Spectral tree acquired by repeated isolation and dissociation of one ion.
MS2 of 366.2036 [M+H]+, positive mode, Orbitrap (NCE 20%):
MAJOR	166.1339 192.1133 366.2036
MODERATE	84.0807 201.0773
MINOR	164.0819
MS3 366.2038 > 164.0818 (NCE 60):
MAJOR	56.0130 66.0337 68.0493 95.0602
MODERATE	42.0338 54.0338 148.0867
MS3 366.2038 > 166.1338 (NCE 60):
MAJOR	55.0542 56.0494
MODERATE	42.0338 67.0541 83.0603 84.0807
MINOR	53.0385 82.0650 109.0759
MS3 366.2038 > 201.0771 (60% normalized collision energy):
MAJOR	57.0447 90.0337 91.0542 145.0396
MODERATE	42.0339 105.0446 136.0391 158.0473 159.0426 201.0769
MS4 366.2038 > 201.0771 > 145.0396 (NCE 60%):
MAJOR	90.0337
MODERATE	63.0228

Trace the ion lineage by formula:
C19H24N7O+ -(C11H14N4)-> C8H10N3O+
C19H24N7O+ -(C10H8N4O)-> C9H16N3+
C19H24N7O+ -(C9H15N3)-> C10H9N4O+ -(C2H4N2)-> C8H5N2O+
FORMULA	C19H23N7O
SMILES	c1(-c2ncn(C)n2)cccc(NC(=O)N2CCC(c3cn[nH]c3C)CC2)c1
